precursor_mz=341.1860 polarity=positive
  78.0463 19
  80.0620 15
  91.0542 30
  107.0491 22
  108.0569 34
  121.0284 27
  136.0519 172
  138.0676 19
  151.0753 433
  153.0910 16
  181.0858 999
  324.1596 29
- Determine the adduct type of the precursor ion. [M+H]+
- Formulas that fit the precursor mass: C20H24N2O3 (+0.1 ppm), C13H24N8OS (-1.9 ppm), C16H28F3O2P (+2.4 ppm), C15H24F4N2O2 (+3.9 ppm), C15H33ClN2S2 (+4.0 ppm); 20 CHNOPSFCl formulas within 5 ppm
- Chemical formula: C20H24N2O3
- Candidate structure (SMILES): COc1cc(OC)c(OC)cc1CNCCc1c[nH]c2ccccc12
- MS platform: Orbitrap ID-X
- Energy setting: stepped or merged NCE 15/20/60
